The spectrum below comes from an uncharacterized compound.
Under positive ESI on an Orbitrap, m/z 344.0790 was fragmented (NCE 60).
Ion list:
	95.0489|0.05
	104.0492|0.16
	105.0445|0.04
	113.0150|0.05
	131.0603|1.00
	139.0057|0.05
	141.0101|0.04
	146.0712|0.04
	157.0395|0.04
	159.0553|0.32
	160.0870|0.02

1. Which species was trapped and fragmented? [M+H]+
2. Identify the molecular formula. C17H14ClN3O3
3. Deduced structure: O=C(COc1ccc(Cl)cc1)NCc1nccnc1-c1ccoc1
